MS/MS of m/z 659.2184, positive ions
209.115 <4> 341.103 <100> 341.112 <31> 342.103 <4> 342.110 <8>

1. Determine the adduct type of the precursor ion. [2M+Na]+
2. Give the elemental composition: C15H18N4O2S
3. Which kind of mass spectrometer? Bruker timsTOF Pro 2
4. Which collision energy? 20 eV
5. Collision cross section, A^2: 246.6
